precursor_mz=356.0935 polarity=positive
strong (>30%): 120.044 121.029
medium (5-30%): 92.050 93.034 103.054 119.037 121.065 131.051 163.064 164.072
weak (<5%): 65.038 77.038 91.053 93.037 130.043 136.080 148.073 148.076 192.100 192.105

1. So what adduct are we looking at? [M+Na]+
2. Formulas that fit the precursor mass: C15H13F2N5O2 (+1.6 ppm), C17H19NO4S (+2.4 ppm), C11H19ClF3N3O3 (-7.3 ppm), C14H23NO4S2 (-7.7 ppm); 67 CHNOPSFCl formulas within 10 ppm
3. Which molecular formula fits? C17H19NO4S
4. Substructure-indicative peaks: 77.038 = phenyl
5. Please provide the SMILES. CCOc1ccccc1C(=O)NCCS(=O)(=O)c1ccccc1
6. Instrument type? Bruker timsTOF Pro 2
7. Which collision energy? 60 eV
8. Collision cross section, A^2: 182.5
